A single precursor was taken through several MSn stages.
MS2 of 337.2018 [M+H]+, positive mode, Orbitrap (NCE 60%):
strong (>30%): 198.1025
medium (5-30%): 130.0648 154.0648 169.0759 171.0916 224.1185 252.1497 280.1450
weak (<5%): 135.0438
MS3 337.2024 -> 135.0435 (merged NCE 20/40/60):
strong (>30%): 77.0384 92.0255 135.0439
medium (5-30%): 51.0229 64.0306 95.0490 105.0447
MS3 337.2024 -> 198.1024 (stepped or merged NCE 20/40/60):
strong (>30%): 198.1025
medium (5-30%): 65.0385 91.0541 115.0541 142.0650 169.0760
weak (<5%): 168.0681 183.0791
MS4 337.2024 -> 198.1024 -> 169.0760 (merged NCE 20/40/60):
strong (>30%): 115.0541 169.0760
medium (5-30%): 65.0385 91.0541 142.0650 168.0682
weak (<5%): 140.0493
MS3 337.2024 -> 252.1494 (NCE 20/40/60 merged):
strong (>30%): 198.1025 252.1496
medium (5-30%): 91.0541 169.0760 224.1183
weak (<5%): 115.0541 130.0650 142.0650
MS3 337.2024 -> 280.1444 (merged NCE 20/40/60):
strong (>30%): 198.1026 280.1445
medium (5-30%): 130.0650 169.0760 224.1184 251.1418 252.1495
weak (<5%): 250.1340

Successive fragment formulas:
C20H25N4O+ -(C8H13NO)-> C12H12N3+ -(CH3N)-> C11H9N2+
C20H25N4O+ -(C4H7NO)-> C16H18N3+
C20H25N4O+ -(C3H7N)-> C17H18N3O+
{"formula": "C20H24N4O", "smiles": "Cc1ccccc1-c1ccc(N2CCC(C(=O)NC3CC3)CC2)nn1"}
